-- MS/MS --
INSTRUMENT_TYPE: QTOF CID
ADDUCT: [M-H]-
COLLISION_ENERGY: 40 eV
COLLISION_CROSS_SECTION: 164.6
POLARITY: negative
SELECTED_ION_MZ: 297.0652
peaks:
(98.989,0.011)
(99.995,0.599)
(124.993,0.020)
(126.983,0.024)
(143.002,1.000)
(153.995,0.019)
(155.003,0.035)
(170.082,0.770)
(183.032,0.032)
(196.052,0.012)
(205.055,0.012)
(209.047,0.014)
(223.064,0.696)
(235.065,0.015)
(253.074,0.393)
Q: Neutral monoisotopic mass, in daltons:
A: 298.0720
Q: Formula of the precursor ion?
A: C13H14ClN2O4-
Q: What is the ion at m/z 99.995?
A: C4H3ClN-
Q: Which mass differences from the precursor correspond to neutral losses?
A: CO2 (carbon dioxide) to 253.074
Q: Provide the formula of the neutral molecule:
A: C13H15ClN2O4
Q: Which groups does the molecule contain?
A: carboxylic acid, amide, pyrrolidine, aryl chloride
Q: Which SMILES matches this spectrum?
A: O=C(c1cc(Cl)c[nH]1)N1CC2COCCC2(C(=O)O)C1
